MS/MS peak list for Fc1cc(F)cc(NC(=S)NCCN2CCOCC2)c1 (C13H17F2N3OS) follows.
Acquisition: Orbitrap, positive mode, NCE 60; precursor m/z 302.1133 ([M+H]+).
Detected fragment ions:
m/z | intensità
44.0495 | 52.6
46.9950 | 2.8
61.0106 | 93.6
62.0184 | 9.5
114.0913 | 8.6
155.0415 | 53.3
172.0027 | 2.1
215.0451 | 100.0
